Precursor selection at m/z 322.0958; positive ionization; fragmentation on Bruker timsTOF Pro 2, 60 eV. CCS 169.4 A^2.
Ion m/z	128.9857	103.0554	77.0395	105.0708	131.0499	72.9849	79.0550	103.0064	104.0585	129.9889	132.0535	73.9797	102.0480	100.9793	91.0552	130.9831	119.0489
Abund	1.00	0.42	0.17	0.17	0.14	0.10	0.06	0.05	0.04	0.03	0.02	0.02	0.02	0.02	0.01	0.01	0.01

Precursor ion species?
[M+H]+
What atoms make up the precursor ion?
C15H17ClN3O3+
Which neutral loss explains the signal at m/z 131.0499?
C6H10ClN3O2
State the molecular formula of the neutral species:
C15H16ClN3O3
rdbe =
9
Propose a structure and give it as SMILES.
CCn1ncc(Cl)c1C(=O)NCCc1ccc(C(=O)O)cc1
